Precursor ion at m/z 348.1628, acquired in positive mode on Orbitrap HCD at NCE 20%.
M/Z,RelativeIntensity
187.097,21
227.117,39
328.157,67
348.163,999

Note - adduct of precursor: [M+H]+. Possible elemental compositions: C17H19F2N5O (-0.7 ppm), C14H26ClN5OS (+2.5 ppm), C14H20F3N5O2 (-4.0 ppm), C10H25N3O10 (+4.4 ppm); 25 CHNOPSFCl formulas within 5 ppm. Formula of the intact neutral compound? C17H19F2N5O. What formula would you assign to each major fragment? 328.157 C17H19FN5O+. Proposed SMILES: C=CCC(F)(F)C(=O)N1CCN(c2cc(-c3cccnc3)[nH]n2)CC1. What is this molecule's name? 2,2-difluoro-1-{4-[3-(pyridin-3-yl)-1H-pyrazol-5-yl]piperazin-1-yl}pent-4-en-1-one.
